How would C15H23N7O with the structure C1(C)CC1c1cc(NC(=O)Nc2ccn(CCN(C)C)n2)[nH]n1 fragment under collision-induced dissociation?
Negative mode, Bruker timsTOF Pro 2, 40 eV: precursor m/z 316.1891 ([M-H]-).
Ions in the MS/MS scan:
large, >30%: 162.067; 121.027
medium, 5-30%: 160.050
CCS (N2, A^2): 204.9
